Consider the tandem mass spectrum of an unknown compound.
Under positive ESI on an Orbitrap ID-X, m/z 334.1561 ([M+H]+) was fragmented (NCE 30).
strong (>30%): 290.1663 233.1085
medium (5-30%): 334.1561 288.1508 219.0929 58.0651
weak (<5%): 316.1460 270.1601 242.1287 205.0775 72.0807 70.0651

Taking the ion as [M+H]+, the neutral mass is 334.1561 - 1.0073 = 333.1488 Da.
Of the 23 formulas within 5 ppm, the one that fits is C17H20FN3O3 (-0.1 ppm, RDBE 9).
Fragment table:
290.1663 C16H21FN3O+, loss of carbon dioxide (CO2)
288.1508 C16H19FN3O+, loss of formic acid (or H2O + CO) (CH2O2)
270.1601 C16H20N3O+, loss of CHFO2
233.1085 C13H14FN2O+, loss of C4H7NO2
219.0929 C12H12FN2O+, loss of C5H9NO2
58.0651 C3H8N+, loss of C14H13FN2O3
Our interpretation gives Pefloxacin (C17H20FN3O3): CCn1cc(C(=O)O)c(=O)c2cc(F)c(N3CCN(C)CC3)cc21
What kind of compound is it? Quinoline carboxylic acids
